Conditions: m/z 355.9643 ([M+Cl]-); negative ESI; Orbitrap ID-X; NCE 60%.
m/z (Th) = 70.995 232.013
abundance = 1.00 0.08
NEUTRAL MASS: 320.9950
FORMULA: C11H7ClF3N3OS
SMILES: Cc1nnsc1C(=O)Nc1cc(C(F)(F)F)ccc1Cl
